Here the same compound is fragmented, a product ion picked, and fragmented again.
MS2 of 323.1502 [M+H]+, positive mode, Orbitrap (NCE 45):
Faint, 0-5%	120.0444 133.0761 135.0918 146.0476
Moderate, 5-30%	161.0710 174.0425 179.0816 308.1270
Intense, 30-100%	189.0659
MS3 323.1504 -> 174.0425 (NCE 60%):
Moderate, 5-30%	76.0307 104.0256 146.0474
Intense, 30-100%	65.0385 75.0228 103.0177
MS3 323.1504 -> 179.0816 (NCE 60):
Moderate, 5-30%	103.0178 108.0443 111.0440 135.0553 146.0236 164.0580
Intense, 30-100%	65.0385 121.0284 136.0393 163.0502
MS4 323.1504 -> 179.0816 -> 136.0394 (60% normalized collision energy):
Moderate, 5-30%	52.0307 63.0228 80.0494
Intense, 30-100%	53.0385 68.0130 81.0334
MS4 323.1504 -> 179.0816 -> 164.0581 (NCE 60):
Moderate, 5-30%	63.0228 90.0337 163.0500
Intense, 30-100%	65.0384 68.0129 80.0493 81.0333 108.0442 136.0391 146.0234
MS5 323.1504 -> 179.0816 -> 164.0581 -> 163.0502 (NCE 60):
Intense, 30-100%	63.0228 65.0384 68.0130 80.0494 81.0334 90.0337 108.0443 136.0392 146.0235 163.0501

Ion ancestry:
C18H19N4O2+ -(C9H13N2)-> C9H6N2O2+
1. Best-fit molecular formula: C18H18N4O2
2. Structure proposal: COc1c2ccc(C(=O)N3CCCc4cnccc43)cc2nn1C
